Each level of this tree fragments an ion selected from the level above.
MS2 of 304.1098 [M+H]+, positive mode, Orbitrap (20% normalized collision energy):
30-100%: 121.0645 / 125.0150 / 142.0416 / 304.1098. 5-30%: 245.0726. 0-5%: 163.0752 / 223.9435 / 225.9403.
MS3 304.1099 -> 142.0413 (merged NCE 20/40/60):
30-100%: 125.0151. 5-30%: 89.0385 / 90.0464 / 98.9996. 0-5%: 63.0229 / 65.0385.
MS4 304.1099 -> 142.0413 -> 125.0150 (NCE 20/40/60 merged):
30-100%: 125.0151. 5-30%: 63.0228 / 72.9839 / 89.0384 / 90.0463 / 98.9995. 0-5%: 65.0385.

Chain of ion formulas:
C17H19ClNO2+ -(C10H10O2)-> C7H9ClN+ -(H3N)-> C7H6Cl+
formula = C17H18ClNO2
class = Benzenoids > Phenol ethers
smiles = C(Cc1ccc(OC)cc1)C(=O)NCc1ccccc1Cl
